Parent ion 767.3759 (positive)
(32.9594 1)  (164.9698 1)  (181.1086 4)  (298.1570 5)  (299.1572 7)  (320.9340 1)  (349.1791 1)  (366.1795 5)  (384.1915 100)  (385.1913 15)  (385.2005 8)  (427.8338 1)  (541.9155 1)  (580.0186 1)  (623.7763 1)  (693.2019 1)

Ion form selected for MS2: [2M+H]+
Neutral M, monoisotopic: 383.1845
Molecular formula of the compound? C21H25N3O4
Fragment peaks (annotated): 384.1915 C21H26N3O4+; 366.1795 C21H24N3O3+
Which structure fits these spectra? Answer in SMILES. CC1CC(=O)Nc2ccccc2N1C(=O)CN1C(=O)CC2(CCCCC2)C1=O
Which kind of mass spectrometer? Bruker timsTOF Pro 2
Collision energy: 40 eV
CCS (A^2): 274.2
